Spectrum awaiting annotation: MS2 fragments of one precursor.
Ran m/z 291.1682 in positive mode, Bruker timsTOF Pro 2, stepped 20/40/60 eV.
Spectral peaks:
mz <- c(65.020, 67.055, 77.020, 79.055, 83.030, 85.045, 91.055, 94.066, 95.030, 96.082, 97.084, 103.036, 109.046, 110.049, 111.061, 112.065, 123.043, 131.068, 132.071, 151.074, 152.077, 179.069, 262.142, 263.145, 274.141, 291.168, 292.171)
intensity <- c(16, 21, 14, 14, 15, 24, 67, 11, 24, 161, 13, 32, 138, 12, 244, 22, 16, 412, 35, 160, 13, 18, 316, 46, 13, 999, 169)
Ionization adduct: [M+H]+. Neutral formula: C14H21F3N2O. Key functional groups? amide; primary amine; trifluoromethyl. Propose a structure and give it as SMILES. NC1CC12CC(NC(=O)C1(C(F)(F)F)CCCCC1)C2.
